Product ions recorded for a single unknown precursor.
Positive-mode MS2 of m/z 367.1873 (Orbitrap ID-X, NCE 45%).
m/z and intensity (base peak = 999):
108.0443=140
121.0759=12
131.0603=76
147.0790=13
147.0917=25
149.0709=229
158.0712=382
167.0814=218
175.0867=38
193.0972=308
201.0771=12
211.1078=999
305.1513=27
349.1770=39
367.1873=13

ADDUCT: [M+H]+
NEUTRAL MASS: 366.1804
FRAGMENTS: 349.1770 C19H21N6O+; 193.0972 C10H13N2O2+; 175.0867 C10H11N2O+; 167.0814 C8H11N2O2+; 158.0712 C9H8N3+; 149.0709 C8H9N2O+; 131.0603 C8H7N2+; 108.0443 C6H6NO+
NEUTRAL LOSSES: H2O (water) to 349.1770
FORMULA: C19H22N6O2
SMILES: CC1Cc2c(C(=O)NCc3cccnc3-n3ccnc3)nn(C)c2C(C)O1
